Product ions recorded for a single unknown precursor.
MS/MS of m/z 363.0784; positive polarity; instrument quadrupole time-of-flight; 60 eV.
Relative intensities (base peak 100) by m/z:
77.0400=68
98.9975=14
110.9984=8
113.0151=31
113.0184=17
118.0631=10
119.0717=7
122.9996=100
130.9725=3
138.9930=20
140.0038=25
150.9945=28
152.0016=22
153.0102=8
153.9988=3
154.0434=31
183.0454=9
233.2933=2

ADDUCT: [M+H]+
NEUTRAL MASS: 362.0703
PRECURSOR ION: C14H20ClN2O5S+
FRAGMENTS: 154.0434 C8H9ClN+; 152.0016 C3H6NO4S+; 150.9945 C8H4ClO+; 122.9996 C7H4Cl+; 77.0400 C6H5+
DIAGNOSTIC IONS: 77.0400 = phenyl
FORMULA: C14H19ClN2O5S
RDBE: 6
NAME: 2-[3-chloro-2-methyl-5-(methylcarbamoyl)benzenesulfonamido]pentanoic acid
SMILES: CCCC(NS(=O)(=O)c1cc(C(=O)NC)cc(Cl)c1C)C(=O)O
